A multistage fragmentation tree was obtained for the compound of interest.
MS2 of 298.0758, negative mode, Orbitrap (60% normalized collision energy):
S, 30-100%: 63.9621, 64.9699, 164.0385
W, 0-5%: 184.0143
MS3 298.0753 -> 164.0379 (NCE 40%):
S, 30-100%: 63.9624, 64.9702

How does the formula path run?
C13H16NO5S- -(C8H6O2)-> C5H10NO3S-
Ionized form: [M-H]-
Which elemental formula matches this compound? C13H17NO5S
Elucidated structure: Cc1c(C(=O)O)cccc1S(=O)(=O)N1CCOC(C)C1
